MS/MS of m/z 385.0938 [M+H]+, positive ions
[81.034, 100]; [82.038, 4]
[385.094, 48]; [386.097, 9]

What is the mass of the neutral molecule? 384.0856. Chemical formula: C19H14F2N4OS. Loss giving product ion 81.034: C14H10F2N4S. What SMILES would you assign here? Fc1ccc(CSc2nnc(-c3ccccn3)n2Cc2ccco2)cc1F. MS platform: Bruker timsTOF Pro 2. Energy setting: 20 eV. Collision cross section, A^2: 182.3.
